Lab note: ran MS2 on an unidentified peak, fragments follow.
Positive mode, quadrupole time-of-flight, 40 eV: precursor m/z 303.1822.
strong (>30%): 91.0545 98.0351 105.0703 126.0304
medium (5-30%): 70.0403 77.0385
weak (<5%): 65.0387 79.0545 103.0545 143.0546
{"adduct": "[M+H]+", "formula": "C16H22N4O2", "smiles": "CC(C)(C)C(Cc1ccccc1)NC(=O)Cn1cn[nH]c1=O"}
